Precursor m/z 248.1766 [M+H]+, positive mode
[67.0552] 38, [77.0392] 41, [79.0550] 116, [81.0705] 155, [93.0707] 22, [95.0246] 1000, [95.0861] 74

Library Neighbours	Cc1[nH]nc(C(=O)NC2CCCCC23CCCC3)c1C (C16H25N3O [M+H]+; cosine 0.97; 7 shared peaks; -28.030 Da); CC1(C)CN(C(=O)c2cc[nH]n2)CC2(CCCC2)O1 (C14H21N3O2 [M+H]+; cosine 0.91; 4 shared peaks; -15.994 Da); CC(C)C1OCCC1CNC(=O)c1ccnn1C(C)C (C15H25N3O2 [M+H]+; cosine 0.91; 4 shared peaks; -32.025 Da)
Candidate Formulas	C11H22FN3O2 (-1.1 ppm), C12H26NO2P (-3.2 ppm), C14H21N3O (+3.5 ppm), C13H26ClNO (-3.9 ppm), C7H18FN9 (+9.7 ppm)
Formula	C14H21N3O
Smiles	O=C(NC1CCCCC12CCCC2)c1cc[nH]n1
Instrument	Bruker timsTOF Pro 2
Collision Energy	60 eV
Ccs	160.0
